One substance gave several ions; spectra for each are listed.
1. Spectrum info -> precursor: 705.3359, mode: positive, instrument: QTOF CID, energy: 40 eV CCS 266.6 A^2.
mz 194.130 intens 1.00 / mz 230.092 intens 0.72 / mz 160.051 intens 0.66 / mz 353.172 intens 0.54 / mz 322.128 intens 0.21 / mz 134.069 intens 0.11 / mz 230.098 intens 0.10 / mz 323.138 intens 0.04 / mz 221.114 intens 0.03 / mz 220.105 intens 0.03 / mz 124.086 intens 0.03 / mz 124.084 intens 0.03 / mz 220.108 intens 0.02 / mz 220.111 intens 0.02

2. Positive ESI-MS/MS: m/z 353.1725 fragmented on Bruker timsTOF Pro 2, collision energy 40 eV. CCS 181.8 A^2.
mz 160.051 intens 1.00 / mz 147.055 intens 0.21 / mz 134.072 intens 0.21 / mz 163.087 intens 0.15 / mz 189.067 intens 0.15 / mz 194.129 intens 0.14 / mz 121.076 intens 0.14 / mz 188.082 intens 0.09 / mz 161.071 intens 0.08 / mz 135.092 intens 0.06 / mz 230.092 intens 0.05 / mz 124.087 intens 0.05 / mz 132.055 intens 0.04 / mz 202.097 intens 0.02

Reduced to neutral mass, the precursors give 352.1643 from 705.3359 as [2M+H]+, 352.1652 from 353.1725 as [M+H]+.
FORMULA: C18H20N6O2
FRAGMENTS: from the [M+H]+ precursor, 189.067 C10H9N2O2+, 163.087 C9H11N2O+, 160.051 C8H6N3O+, 147.055 C8H7N2O+, 134.072 C7H8N3+
SMILES: CN1C(=O)CCC(C(=O)Nc2nc3ccccc3[nH]2)C1c1ccnn1C
